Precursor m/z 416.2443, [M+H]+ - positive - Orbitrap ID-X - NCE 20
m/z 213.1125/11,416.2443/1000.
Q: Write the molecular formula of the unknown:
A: C25H29N5O
Q: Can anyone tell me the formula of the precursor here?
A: C25H30N5O+
Q: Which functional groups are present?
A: amide; benzene ring; pyridine; piperidine
Q: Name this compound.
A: 3-(4-BENZYLPIPERIDINE-1-CARBONYL)-1-{PYRIDO[2,3-B]PYRAZIN-7-YL}PIPERIDINE
Q: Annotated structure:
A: O=C(C1CCCN(c2cnc3nccnc3c2)C1)N1CCC(Cc2ccccc2)CC1
